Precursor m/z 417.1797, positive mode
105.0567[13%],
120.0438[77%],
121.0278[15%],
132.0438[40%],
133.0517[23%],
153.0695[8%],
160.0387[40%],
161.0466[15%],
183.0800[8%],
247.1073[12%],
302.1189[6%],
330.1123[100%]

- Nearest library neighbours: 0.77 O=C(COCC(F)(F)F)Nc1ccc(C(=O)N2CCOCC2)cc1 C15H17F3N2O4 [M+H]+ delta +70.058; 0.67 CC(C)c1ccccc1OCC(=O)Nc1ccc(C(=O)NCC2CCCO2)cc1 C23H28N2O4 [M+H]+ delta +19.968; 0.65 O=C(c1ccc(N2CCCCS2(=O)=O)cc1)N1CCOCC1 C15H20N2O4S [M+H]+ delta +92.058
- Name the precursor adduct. [M+H]+
- Mass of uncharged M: 416.1736
- Top-ranked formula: C25H24N2O4
- Which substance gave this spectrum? 2-(biphenyl-4-yloxy)-N-[4-(morpholin-4-ylcarbonyl)phenyl]acetamide
- Give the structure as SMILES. O=C(COc1ccc(-c2ccccc2)cc1)Nc1ccc(C(=O)N2CCOCC2)cc1
- Instrument: Orbitrap ID-X
- Energy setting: NCE 45%
